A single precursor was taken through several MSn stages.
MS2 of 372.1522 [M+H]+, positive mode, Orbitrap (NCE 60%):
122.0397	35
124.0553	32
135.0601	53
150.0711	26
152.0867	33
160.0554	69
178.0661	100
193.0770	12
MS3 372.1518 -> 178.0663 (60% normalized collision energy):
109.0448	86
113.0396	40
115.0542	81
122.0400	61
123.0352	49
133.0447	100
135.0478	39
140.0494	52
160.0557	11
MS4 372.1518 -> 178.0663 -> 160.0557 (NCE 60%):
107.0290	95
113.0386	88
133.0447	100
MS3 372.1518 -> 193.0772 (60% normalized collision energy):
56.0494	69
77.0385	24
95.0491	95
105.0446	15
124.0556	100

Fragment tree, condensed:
C20H20F2N3O2+ -(C10H11FN2O)-> C10H9FNO+ -(H2O)-> C10H7FN+
C20H20F2N3O2+ -(C10H10FNO)-> C10H10FN2O+
Formula: C20H19F2N3O2
Name: 6-fluoro-N-[1-(2-fluorophenyl)-2-oxopyrrolidin-3-yl]-1,2,3,4-tetrahydroisoquinoline-2-carboxamide
Smiles: O=C(NC1CCN(c2ccccc2F)C1=O)N1CCc2cc(F)ccc2C1
